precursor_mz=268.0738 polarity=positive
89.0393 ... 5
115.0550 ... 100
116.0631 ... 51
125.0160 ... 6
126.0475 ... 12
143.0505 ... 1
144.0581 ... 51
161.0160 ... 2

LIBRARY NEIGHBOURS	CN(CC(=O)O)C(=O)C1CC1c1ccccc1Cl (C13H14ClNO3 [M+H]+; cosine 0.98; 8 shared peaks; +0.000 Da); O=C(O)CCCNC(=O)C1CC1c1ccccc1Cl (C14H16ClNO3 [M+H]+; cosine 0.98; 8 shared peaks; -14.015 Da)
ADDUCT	[M+H]+
CANDIDATE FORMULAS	C13H14ClNO3 (+1.1 ppm), C12H6FN7 (-1.3 ppm), C9H12F3N3OS (+4.5 ppm), C8H14ClF4NO2 (+6.0 ppm); 27 CHNOPSFCl formulas within 10 ppm
FORMULA	C13H14ClNO3
PRECURSOR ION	C13H15ClNO3+
RDBE	7
SMILES	O=C(O)CCNC(=O)C1CC1c1ccccc1Cl
NAME	3-{[2-(2-chlorophenyl)cyclopropyl]formamido}propanoic acid
INSTRUMENT	Bruker timsTOF Pro 2
COLLISION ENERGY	60 eV
CCS	157.6
